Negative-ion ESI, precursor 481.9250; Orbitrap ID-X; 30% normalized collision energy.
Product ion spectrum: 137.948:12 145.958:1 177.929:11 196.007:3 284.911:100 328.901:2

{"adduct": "[M-H]-", "neutral_mass": "482.9340", "formula": "C18H11Cl2N3O3S3", "smiles": "S(C)(=O)(=O)c1ccc(NC(=O)c2cc(C#N)c(Sc3c(Cl)cncc3Cl)s2)cc1"}
